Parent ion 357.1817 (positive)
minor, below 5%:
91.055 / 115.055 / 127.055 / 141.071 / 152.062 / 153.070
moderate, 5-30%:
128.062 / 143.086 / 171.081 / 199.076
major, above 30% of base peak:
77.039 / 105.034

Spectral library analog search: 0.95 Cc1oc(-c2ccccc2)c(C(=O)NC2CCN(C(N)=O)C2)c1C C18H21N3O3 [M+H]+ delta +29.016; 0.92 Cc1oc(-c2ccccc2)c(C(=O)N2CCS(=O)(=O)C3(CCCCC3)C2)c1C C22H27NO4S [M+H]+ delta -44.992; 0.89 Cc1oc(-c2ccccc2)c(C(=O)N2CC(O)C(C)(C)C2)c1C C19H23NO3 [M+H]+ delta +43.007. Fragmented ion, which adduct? [M+H]+. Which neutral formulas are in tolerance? C23H23F3 (-2.1 ppm), C20H24N2O4 (+2.3 ppm), C10H22F6N6O (-4.2 ppm), C16H30ClFO5 (-6.1 ppm), C14H33N2O2PS2 (+6.5 ppm); 58 CHNOPSFCl formulas within 10 ppm. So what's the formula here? C20H24N2O4. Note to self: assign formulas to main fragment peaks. 199.076 C13H11O2+, 143.086 C11H11+, 128.062 C10H8+, 105.034 C7H5O+, 77.039 C6H5+. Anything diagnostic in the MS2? 77.039 = phenyl. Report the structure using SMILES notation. COCC(=O)N1CCN(C(=O)c2c(-c3ccccc3)oc(C)c2C)CC1. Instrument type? Bruker timsTOF Pro 2. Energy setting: 60 eV. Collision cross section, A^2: 186.7.
